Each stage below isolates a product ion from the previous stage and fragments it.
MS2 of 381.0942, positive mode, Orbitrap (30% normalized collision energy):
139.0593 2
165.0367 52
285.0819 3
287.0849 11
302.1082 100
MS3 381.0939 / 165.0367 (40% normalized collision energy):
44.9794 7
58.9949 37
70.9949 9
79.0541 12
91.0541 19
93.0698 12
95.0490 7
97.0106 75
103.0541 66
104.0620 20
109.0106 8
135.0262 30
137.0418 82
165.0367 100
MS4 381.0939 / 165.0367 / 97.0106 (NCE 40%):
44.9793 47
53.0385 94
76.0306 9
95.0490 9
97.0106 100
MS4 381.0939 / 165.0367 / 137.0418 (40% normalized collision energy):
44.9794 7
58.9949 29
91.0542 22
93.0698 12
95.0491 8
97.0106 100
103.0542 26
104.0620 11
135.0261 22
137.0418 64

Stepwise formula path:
C17H21N2O4S2+, minus C8H12N2O3S gives C9H9OS+, minus C4H4O gives C5H5S+
C17H21N2O4S2+, minus C8H12N2O3S gives C9H9OS+, minus CO gives C8H9S+
Which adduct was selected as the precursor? [M+H]+
What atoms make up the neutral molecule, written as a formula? C17H20N2O4S2
2D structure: COc1ccc(NC(=O)c2csc3c2CCCC3)cc1NS(C)(=O)=O
